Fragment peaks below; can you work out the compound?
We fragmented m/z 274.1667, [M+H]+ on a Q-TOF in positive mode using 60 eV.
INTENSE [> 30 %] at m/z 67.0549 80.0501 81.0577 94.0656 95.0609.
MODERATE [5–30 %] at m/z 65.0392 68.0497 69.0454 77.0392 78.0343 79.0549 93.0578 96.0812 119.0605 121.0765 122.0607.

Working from [M+H]+: M = 274.1667 - 1.0073 = 273.1594 Da.
There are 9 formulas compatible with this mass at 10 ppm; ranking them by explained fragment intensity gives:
C14H19N5O +1.7 ppm, 100%
C11H20FN5O2 -2.5 ppm, 99%
C12H24N3O2P -4.4 ppm, 99%
C13H24ClN3O -5.0 ppm, 82%
Given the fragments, C14H19N5O is the most plausible formula (+1.7 ppm; RDBE 8).
Observed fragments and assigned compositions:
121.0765 C7H9N2+, loss of C7H11N3O
119.0605 C7H7N2+, loss of C7H13N3O
95.0609 C5H7N2+, loss of C9H13N3O
80.0501 C5H6N+, loss of C9H14N4O
78.0343 C5H4N+, loss of C9H16N4O
69.0454 C3H5N2+, loss of C11H15N3O
With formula C14H19N5O, the structure that explains the spectrum is Cc1ncc(C(=O)NC(C)c2cn[nH]c2)c(C(C)C)n1.
